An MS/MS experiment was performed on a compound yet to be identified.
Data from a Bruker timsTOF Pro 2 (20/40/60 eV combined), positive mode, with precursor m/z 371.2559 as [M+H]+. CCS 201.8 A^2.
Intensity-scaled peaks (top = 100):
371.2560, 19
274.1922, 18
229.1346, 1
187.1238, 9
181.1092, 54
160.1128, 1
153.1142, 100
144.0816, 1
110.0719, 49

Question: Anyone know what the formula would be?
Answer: C20H30N6O
Question: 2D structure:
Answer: N1(c2cccc(C)c2C)CCN(C(=O)CN(C)Cc2nnc(C)n2C)CC1
